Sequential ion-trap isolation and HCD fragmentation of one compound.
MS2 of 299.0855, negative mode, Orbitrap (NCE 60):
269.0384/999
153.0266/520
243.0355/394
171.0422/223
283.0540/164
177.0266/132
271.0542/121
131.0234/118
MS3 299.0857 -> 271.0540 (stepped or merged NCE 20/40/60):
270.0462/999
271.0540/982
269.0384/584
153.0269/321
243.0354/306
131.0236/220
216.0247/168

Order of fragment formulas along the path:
C14H9F2N6- -(C2H4)-> C12H5F2N6-
1. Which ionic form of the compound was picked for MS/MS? [M-H]-
2. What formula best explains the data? C14H10F2N6
3. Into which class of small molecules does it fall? Organoheterocyclic compounds > Imidazopyrimidines > Purines and purine derivatives
4. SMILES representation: CCn1cnc2c(Nc3cc(F)cc(F)c3)nc(C#N)nc21
5. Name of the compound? Cruzain-IN-1
